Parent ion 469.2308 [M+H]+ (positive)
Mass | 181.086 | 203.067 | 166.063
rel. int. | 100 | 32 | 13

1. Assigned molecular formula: C27H30F2N2O3
2. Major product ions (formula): 203.067 C13H9F2+, 181.086 C10H13O3+, 166.063 C9H10O3+
3. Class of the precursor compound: Benzene and substituted derivatives / Diphenylmethanes
4. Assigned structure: COc1ccc(CN2CCN(C(c3ccc(F)cc3)c3ccc(F)cc3)CC2)c(OC)c1OC
5. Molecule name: lomerizine
6. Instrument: Orbitrap ID-X
7. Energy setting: NCE 30%
